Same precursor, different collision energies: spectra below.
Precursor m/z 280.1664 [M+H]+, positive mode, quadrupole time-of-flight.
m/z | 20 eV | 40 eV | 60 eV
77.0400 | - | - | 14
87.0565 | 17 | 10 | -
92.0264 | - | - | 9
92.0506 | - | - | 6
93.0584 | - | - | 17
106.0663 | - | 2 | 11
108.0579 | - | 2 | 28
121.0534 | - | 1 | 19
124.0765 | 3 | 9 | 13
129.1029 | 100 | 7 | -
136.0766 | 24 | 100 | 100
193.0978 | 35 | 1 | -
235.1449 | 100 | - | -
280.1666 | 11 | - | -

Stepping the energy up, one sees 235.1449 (C13H19N2O2+) lose its lead to 136.0766 (C8H10NO+).
- For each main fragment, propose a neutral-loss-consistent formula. 235.1449 C13H19N2O2+; 193.0978 C10H13N2O2+; 136.0766 C8H10NO+; 129.1029 C6H13N2O+; 124.0765 C7H10NO+; 121.0534 C7H7NO+; 108.0579 C5H6N3+; 106.0663 C7H8N+
- Formula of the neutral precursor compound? C14H21N3O3
- Suggested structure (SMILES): COc1cccc(NC(=O)CN(CC(N)=O)C(C)C)c1
